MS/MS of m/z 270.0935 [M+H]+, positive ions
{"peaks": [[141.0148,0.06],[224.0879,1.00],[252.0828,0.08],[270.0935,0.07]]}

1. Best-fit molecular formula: C13H13F2NO3
2. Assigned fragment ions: 252.0828 C13H12F2NO2+; 224.0879 C12H12F2NO+; 141.0148 C7H3F2O+
3. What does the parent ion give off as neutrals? H2O (water) to 252.0828, CH2O2 (formic acid (or H2O + CO)) to 224.0879
4. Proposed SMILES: O=C(NC1(C(=O)O)CCCC1)c1cc(F)ccc1F
5. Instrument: Orbitrap ID-X
6. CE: 15% (normalized)
